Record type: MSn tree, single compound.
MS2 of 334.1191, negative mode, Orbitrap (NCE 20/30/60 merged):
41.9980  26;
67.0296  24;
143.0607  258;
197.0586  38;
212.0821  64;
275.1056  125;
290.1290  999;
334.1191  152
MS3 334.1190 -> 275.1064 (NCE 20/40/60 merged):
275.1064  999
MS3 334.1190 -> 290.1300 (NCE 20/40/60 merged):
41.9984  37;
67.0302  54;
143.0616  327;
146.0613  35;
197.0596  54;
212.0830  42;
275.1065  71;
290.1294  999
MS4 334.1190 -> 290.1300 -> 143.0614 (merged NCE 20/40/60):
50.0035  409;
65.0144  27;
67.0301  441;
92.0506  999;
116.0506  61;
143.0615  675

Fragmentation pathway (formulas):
C19H16N3O3- -(CO2)-> C18H16N3O- -(C9H9NO)-> C9H7N2-
Q: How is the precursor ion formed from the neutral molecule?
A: [M-H]-
Q: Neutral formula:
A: C19H17N3O3
Q: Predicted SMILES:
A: CC(NC(=O)c1ccccc1C(=O)O)c1ccc(-n2ccnc2)cc1
Q: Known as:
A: N-[1-(4-Imidazol-1-yl-phenyl)-ethyl]-phthalamic acid
